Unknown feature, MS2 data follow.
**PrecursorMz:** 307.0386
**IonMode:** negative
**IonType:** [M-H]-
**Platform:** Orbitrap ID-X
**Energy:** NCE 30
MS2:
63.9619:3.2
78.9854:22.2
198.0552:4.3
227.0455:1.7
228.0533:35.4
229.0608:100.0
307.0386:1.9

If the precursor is [M-H]-, then M = 307.0386 + 1.0073 = 308.0459 Da.
Formula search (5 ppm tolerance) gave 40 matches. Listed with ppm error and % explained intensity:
C8H13ClN6O3S +0.1 ppm, 100%
C8H12F4N2O4S +1.6 ppm, 100%
C13H12N2O5S -2.6 ppm, 100%
Tied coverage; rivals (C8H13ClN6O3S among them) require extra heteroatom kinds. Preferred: C13H12N2O5S, -2.6 ppm, RDBE 9.
Can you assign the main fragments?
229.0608 C12H9N2O3-, loss of CH2O2S
228.0533 C12H8N2O3-, loss of CH3O2S
198.0552 C12H8NO2-, loss of CH3NO3S
78.9854 CH3O2S-, loss of C12H8N2O3
63.9619 O2S-, loss of C13H11N2O3
Bond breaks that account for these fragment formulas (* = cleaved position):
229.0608 *Nc1ccc([N+](=O)[O-])cc1Oc1ccccc1
228.0533 *Nc1ccc([N+](=O)[O-])cc1Oc1ccccc1
198.0552 *c1ccc([N+](*)=O)cc1Oc1ccccc1
78.9854 *S(C)(=O)=O
We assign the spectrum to nimesulide, formula C13H12N2O5S, SMILES c1cccc(Oc2cc([N+](=O)[O-])ccc2NS(C)(=O)=O)c1.
Name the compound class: Benzene and substituted derivatives / Diphenylethers
